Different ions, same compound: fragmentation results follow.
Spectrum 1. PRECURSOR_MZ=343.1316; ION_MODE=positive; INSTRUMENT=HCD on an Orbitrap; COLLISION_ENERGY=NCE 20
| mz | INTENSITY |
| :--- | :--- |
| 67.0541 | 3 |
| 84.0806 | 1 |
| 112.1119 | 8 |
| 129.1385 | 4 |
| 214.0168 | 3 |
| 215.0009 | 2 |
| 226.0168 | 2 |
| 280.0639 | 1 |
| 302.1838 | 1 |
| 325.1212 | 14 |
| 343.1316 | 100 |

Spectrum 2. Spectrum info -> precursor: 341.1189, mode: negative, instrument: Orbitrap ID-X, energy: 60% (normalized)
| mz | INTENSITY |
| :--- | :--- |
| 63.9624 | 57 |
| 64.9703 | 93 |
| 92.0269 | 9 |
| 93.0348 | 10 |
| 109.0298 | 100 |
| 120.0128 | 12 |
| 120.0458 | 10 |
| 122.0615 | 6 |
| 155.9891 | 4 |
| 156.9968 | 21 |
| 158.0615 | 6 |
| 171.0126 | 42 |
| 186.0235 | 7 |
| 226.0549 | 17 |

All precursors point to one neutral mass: 342.1243 from 343.1316 as [M+H]+, 342.1262 from 341.1189 as [M-H]-.
Question: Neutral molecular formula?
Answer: C15H22N2O5S
Question: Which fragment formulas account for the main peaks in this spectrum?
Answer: from the [M-H]- precursor, 171.0126 C7H7O3S-, 156.9968 C6H5O3S-, 109.0298 C6H5O2-, 64.9703 HO2S-, 63.9624 O2S-
Question: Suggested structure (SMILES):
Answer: COc1ccc(C(=O)O)c(S(=O)(=O)NCC2CC(N(C)C)C2)c1
